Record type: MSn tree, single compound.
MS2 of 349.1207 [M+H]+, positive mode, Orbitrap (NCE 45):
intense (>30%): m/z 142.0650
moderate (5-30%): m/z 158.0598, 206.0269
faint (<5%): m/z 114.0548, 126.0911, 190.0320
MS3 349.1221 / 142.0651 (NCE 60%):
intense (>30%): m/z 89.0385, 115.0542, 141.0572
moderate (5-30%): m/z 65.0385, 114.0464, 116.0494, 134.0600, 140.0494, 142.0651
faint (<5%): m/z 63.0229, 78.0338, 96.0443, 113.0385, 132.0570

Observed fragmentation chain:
C17H21N2O4S+, minus C7H13NO4S gives C10H8N+
Formula	C17H20N2O4S
Smiles	C1(CC)C(C(=O)O)CCN1S(=O)(=O)c1c(C)ccc2cccnc12
